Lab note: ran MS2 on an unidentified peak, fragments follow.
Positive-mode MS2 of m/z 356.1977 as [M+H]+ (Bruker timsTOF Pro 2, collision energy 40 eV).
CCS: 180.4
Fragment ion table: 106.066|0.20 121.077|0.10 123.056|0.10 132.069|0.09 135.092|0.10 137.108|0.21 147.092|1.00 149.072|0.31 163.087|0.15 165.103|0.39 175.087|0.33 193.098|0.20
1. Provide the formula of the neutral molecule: C20H25N3O3
2. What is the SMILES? CC1CN(C(=O)c2cn(C)nc2C2CCOCC2)Cc2ccccc2O1
